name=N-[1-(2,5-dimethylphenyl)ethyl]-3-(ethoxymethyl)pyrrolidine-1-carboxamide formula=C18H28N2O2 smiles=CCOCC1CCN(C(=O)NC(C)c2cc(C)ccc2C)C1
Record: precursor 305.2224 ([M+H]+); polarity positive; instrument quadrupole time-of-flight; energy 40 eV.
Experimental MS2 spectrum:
minor [up to 5%]	112.0763 [C6H10NO+] / 115.0550 [C9H7+] / 117.0705 [C9H9+] / 118.0781 [C9H10+] / 128.0709 [C6H10NO2+]
intermediate [5 to 30%]	84.0810 [C5H10N+] / 91.0549 [C7H7+] / 105.0706 [C8H9+] / 130.1236 [C7H16NO+] / 131.0862 [C10H11+] / 156.1028 [C8H14NO2+]
dominant [over 30%]	133.1019 [C10H13+]
CCS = 177.2
